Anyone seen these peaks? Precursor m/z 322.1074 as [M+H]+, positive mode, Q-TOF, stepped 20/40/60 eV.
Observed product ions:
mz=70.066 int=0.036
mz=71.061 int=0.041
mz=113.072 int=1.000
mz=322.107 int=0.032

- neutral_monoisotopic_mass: 321.0993
- Formula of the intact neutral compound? C14H16ClN5O2
- Major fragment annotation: 113.072 C5H9N2O+; 71.061 C3H7N2+; 70.066 C4H8N+
- what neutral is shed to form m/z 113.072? C9H8ClN3O
- Groups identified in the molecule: methoxy; urea; benzene ring; aryl chloride
- In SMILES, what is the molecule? COc1ccc(-c2cn(CCN3CCNC3=O)nn2)c(Cl)c1
